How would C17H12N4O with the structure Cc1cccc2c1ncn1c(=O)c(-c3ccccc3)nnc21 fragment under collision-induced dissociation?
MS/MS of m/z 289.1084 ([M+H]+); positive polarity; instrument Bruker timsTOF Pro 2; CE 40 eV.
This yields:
**>30%** 116.050; 143.061
**5-30%** 77.039 [C6H5+]; 104.050; 119.061; 142.053; 186.067; 261.114 [C16H13N4+]
**<5%** 89.039; 131.061; 141.045; 158.072; 289.108 [C17H13N4O+]
